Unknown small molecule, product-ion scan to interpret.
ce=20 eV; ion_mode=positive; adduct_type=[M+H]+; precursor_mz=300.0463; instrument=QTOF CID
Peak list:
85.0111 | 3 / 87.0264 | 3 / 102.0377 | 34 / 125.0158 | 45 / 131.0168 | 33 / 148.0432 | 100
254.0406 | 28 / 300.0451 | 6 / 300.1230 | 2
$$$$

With [M+H]+ as the ion type, we get M = 300.0463 - 1.0073 = 299.0390.
Of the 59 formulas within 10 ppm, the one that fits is C13H14ClNO3S (+2.4 ppm, RDBE 7).
Product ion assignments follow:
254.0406 C12H13ClNOS+, loss of formic acid (or H2O + CO) (CH2O2)
148.0432 C5H10NO2S+, loss of C8H5ClO
131.0168 C5H7O2S+, loss of C8H8ClNO
125.0158 C7H6Cl+, loss of C6H9NO3S; chlorobenzyl
102.0377 C4H8NS+, loss of C9H7ClO3
Substructure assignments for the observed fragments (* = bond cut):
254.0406 *C1(NC(=O)Cc2cccc(Cl)c2)CCSC1
148.0432 *NC1(C(=O)O)CCSC1
131.0168 *C1(C(=O)O)CCSC1
125.0158 *Cc1cccc(Cl)c1
ID: O=C(Cc1cccc(Cl)c1)NC1(C(=O)O)CCSC1  FORMULA: C13H14ClNO3S
